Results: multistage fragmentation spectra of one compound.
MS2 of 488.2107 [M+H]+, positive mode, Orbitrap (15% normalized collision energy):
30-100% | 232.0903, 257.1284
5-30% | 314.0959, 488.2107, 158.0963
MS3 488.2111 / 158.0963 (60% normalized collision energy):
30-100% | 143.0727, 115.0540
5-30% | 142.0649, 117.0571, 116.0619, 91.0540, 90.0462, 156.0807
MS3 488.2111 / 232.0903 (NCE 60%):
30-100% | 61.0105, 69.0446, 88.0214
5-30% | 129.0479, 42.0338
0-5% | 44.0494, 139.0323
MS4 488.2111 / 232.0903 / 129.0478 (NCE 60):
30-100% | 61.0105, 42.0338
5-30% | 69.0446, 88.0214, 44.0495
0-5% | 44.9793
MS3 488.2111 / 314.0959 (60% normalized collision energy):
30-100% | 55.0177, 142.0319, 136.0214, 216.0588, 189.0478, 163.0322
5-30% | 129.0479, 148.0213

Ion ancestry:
C27H30N5O2S+, minus C16H18N4O2S gives C11H12N+
C27H30N5O2S+, minus C15H16N2O2 gives C12H14N3S+, minus C7H5N gives C5H9N2S+
C27H30N5O2S+, minus C11H14N2 gives C16H16N3O2S+
Question: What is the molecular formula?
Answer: C27H29N5O2S
Question: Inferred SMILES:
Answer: Cc1ccc2[nH]cc(CCNC(=O)CCC(=O)N3CCSc4c3c(C)nn4-c3ccccc3)c2c1
